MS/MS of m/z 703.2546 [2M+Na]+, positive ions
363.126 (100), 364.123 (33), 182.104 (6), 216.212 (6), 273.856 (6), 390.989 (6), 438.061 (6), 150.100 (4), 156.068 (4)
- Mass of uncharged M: 340.1336
- Identify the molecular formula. C18H17FN4O2
- Note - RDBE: 12
- Which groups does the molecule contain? amide, benzene ring, imidazole, aryl fluoride
- Structural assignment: CNC(=O)c1cc(NC(=O)c2ccc3c(c2)nc(C)n3C)ccc1F
- Which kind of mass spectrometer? Bruker timsTOF Pro 2
- Energy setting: 40 eV
- CCS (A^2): 260.2
